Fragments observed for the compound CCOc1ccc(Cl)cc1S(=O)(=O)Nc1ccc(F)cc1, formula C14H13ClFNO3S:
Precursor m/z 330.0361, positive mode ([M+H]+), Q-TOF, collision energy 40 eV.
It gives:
W below 5% at m/z 84.0374 126.0357.
M 5-30% at m/z 146.9671 [C5H4ClOS+] 110.0405 [C6H5FN+] 99.0001 [C5H4Cl+] 174.9622.
S above 30% of base peak at m/z 111.0484.
